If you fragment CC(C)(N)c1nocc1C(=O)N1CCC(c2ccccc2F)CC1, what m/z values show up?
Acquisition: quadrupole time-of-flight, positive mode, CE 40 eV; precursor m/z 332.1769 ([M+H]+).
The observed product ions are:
mz 68.0137; height 17 / mz 96.0083; height 100 / mz 109.0415; height 13 / mz 135.0602; height 7 / mz 136.0396; height 40 / mz 163.0920; height 4 / mz 178.1028; height 8 / mz 180.1185; height 34 / mz 229.1139; height 17 / mz 257.1086; height 4 / mz 288.1398; height 8 / mz 315.1504; height 7
